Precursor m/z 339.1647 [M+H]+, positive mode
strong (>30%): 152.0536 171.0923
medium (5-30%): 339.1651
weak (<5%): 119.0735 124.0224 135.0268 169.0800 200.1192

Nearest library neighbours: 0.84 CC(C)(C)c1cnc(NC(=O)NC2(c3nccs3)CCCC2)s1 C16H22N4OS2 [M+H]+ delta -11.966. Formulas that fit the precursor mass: C10H22F4N4O4 (-0.9 ppm), C19H22N4S (+2.7 ppm), C15H27FO5S (+3.3 ppm), C9H20F2N10S (+3.9 ppm); 46 CHNOPSFCl formulas within 10 ppm. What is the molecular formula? C19H22N4S. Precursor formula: C19H23N4S+. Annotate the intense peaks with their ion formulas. 171.0923 C11H11N2+, 169.0800 C8H13N2S+, 152.0536 C8H10NS+. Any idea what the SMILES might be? CC(NCc1cnc(C2CCC2)s1)c1ccccc1-n1cccn1. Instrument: Bruker timsTOF Pro 2. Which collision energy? 20 eV. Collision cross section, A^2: 184.1.
